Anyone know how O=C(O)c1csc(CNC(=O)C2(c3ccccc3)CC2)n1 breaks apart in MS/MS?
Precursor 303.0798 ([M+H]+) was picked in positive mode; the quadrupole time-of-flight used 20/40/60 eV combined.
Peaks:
Product m/z:
91.0548 115.0550 117.0707 145.0657 285.0688 303.0797
rel_int:
21 40 100 17 2 6
assignment:
[C7H7+] [C9H7+] [C9H9+] [C10H9O+] [C15H13N2O2S+] [C15H15N2O3S+]
Collision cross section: 170.7
